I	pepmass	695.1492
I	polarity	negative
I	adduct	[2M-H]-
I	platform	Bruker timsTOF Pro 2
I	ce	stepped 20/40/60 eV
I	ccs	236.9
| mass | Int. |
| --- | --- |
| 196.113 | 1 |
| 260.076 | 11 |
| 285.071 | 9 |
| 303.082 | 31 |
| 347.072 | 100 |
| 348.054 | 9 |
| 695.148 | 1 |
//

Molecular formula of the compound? C16H16N2O5S. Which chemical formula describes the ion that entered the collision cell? C32H31N4O10S2-. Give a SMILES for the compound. OC(=O)c1ccc(S(=O)(=O)Nc2cccc(C)c2C(N)=O)cc1C. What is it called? 4-[(2-carbamoyl-3-methylphenyl)sulfamoyl]-2-methylbenzoic acid.
